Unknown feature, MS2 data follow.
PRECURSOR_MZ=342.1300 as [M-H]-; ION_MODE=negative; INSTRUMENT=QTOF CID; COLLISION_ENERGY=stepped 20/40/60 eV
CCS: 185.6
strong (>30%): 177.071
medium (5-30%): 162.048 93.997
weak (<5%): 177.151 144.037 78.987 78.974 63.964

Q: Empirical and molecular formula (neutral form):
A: C15H22FN3O3S
Q: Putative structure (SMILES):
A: Cc1cc(CNC(=O)N2CCC(NS(C)(=O)=O)CC2)ccc1F
